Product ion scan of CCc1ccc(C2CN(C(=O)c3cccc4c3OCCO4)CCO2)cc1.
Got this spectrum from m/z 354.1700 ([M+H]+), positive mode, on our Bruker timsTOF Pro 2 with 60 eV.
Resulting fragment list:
77.039:15 79.055:11 107.013:84 107.050:20 121.029:7 135.045:12 137.024:10 153.071:4 154.079:6 163.040:100 181.066:6 182.073:6
Collision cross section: 188.1
